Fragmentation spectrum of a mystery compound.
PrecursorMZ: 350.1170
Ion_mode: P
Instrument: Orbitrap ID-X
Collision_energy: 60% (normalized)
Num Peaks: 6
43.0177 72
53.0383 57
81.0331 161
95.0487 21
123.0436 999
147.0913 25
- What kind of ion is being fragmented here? [M+H]+
- What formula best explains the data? C16H19N3O4S
- List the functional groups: amide, aniline nitrogen, sulfonamide, benzene ring, furan
- SMILES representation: Cc1cc(C(=O)NCCN2c3ccccc3N(C)S2(=O)=O)c(C)o1
